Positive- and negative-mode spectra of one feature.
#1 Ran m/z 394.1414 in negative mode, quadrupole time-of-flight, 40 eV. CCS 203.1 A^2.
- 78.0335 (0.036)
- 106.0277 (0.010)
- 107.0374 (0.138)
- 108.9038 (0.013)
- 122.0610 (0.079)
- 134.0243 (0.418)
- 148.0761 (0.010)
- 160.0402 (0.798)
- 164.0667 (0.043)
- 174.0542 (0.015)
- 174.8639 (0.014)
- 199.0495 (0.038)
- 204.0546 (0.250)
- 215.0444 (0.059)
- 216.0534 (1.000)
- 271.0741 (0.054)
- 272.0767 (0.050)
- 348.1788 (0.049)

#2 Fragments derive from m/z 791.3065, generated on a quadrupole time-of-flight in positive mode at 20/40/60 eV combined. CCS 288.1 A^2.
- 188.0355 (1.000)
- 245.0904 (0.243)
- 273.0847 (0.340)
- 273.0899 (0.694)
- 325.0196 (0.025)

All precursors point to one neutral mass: 395.1487 from 394.1414 as [M-H]-, 395.1496 from 791.3065 as [2M+H]+.
Q: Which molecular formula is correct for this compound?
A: C21H21N3O5
Q: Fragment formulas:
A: from the [M-H]- precursor, 216.0534 C11H8N2O3-; 160.0402 C9H6NO2-; 134.0243 C7H4NO2-; 122.0610 C7H8NO-; 107.0374 C6H5NO-
Q: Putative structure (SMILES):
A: CCN(CC(=O)Nc1ccc(OC)cc1)C(=O)c1ccc2c(c1)C(=O)N(C)C2=O
Q: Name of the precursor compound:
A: 2-[N-ethyl-1-(2-methyl-1,3-dioxo-2,3-dihydro-1H-isoindol-5-yl)formamido]-N-(4-methoxyphenyl)acetamide
